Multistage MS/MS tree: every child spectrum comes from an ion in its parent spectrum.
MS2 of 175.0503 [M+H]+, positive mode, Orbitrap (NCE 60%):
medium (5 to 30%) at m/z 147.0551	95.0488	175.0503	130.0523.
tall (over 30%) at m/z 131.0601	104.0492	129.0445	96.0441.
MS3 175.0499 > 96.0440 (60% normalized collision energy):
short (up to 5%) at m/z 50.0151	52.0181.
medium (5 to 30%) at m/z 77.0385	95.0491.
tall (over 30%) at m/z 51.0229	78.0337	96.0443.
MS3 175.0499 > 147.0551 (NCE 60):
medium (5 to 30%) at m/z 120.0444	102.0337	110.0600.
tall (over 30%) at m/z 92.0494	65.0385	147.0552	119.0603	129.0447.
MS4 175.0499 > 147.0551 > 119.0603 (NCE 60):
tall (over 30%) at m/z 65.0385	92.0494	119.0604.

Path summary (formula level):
C9H7N2O2+ -(CO)-> C8H7N2O+ -(CO)-> C7H7N2+
- What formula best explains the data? C9H6N2O2
- What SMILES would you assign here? O=C(O)c1cnc2cnccc2c1
- Name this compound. 1,7-NAPHTHYRIDINE-3-CARBOXYLIC ACID
